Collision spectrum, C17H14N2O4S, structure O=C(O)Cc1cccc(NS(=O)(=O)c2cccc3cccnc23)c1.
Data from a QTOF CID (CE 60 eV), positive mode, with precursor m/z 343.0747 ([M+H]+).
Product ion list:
s (above 30% of base peak): m/z 106.0657, 128.0499
m (5-30%): m/z 77.0392, 79.0547, 101.0391, 151.0634, 231.0920
w (below 5%): m/z 232.0986
CCS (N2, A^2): 167.3
